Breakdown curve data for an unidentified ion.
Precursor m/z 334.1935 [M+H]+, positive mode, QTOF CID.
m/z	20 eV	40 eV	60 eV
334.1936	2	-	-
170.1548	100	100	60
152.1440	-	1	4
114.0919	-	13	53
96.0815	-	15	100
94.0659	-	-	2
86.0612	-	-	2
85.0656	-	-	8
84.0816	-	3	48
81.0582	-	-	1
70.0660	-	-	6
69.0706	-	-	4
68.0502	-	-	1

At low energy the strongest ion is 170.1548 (C10H20NO+), but at high energy 96.0815 (C6H10N+) outgrows it.
Fragmentation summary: 170.1548 C10H20NO+, 114.0919 C6H12NO+, 96.0815 C6H10N+, 84.0816 C5H10N+. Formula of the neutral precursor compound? C18H24FN3O2. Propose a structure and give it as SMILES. C(CN1CCCCC1c1nnc(-c2ccccc2F)o1)C(C)(C)O. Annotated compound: 4-{2-[5-(2-fluorophenyl)-1,3,4-oxadiazol-2-yl]piperidin-1-yl}-2-methylbutan-2-ol.
